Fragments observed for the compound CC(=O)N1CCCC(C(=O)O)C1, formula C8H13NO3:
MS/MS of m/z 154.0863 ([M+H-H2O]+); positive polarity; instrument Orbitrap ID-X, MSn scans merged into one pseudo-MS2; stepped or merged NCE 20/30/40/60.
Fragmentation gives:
Faint at m/z 42.0338 43.0178 67.0540.
Moderate at m/z 41.0386 56.0493 69.0698 97.0072 126.0912.
Intense at m/z 84.0807 112.0756.
